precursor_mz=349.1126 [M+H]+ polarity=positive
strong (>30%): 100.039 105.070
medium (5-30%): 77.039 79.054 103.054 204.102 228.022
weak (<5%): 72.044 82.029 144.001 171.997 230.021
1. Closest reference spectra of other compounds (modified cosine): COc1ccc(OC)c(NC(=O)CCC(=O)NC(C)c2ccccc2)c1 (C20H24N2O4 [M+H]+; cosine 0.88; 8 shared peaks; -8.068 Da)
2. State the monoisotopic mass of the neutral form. 348.1041
3. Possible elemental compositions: C12H22F2O7S (-0.3 ppm), C9H20ClF2N6O2P (+3.2 ppm), C18H18ClFN2O2 (+3.6 ppm), C12H25FO6S2 (-6.7 ppm); 98 CHNOPSFCl formulas within 10 ppm
4. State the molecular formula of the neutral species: C18H18ClFN2O2
5. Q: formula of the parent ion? C18H19ClFN2O2+
6. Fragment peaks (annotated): 204.102 C12H14NO2+, 105.070 C8H9+, 100.039 C4H6NO2+, 79.054 C6H7+, 77.039 C6H5+
7. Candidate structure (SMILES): C(=O)(CCC(=O)NC(C)c1ccccc1)Nc1cccc(Cl)c1F
8. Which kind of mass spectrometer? Bruker timsTOF Pro 2
9. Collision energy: 20/40/60 eV combined
10. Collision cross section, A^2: 189.0
